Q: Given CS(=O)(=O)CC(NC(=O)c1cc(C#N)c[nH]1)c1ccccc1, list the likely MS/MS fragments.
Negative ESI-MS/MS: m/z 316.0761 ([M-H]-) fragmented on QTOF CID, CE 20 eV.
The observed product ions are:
78.987 (I=6) = CH3O2S-, 134.036 (I=3) = C6H4N3O-, 236.083 (I=100) = C14H10N3O-
